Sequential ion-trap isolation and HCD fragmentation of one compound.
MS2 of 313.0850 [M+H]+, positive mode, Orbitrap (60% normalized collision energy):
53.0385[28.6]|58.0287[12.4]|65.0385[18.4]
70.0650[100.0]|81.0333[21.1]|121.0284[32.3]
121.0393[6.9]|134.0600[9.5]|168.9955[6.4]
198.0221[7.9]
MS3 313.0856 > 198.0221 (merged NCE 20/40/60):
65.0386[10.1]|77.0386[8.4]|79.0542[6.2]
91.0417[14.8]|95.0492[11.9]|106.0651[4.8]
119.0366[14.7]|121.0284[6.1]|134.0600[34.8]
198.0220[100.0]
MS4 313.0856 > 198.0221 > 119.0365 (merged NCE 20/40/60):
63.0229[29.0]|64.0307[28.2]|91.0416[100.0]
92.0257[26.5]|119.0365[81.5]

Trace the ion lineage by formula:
C13H17N2O5S+ -(C5H9NO2)-> C8H8NO3S+
Formula	C13H16N2O5S
Smiles	CNC(=O)C1CCCN1S(=O)(=O)c1ccccc1C(=O)O
